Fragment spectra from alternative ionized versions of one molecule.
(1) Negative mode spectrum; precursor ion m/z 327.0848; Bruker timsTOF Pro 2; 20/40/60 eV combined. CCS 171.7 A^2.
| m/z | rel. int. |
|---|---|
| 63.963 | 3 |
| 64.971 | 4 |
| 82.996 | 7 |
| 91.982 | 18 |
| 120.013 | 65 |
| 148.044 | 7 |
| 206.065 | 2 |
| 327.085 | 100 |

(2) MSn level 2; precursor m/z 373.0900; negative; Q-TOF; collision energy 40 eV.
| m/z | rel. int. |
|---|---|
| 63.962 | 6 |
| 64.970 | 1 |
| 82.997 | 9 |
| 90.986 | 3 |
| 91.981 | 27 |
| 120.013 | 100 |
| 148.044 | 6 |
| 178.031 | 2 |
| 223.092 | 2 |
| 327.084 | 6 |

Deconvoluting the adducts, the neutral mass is 328.0921 from 327.0848 as [M-H]-, 328.0918 from 373.0900 as [M+HCOO]-.
FORMULA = C14H20N2O3S2
FRAGMENTS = from the [M-H]- precursor, 148.044 C5H10NO2S-, 120.013 C3H6NO2S-, 91.982 CH2NO2S-, 82.996 C4H3S-, 64.971 HO2S-
SMILES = O=C(CCN1CCCS1(=O)=O)NC(c1cccs1)C1CC1
